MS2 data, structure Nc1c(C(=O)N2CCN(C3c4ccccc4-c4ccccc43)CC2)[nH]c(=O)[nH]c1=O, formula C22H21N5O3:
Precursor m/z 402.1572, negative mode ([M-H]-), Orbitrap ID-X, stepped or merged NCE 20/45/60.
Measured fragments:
>30%: 402.157. 5-30%: 41.998, 83.025, 126.030, 138.030, 139.038, 182.044, 359.151.
